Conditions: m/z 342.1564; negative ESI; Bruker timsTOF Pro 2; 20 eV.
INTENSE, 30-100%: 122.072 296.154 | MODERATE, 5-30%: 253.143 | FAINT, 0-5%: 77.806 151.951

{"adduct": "[M+HCOO]-", "formula": "C16H19N5O", "groups": "amide; tertiary amine; benzene ring", "smiles": "NC(=O)C(c1ccccc1)N1CCn2c(nnc2C2CC2)C1"}
